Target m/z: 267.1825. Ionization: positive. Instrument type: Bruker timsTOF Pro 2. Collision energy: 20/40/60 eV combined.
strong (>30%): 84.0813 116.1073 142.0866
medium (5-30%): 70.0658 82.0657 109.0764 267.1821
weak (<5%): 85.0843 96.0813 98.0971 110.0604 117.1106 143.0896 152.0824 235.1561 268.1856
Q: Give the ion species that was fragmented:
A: [M+H]+
Q: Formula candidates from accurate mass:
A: C10H23FN4O3 (-0.7 ppm), C11H27N2O3P (-2.7 ppm), C13H22N4O2 (+3.6 ppm), C8H23ClN8 (+6.8 ppm); 7 CHNOPSFCl formulas within 10 ppm
Q: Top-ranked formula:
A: C13H22N4O2
Q: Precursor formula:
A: C13H23N4O2+
Q: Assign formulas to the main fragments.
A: 142.0866 C7H12NO2+; 116.1073 C6H14NO+; 109.0764 C6H9N2+; 84.0813 C5H10N+; 82.0657 C5H8N+
Q: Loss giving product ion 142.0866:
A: C6H11N3
Q: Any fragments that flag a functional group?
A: 84.0813 = tetrahydropyridinium (piperidine type)
Q: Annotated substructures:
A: methoxy; urea; piperidine; pyrazole
Q: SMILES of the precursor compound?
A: Cn1cc(CCNC(=O)N2CCCC(OC)C2)cn1
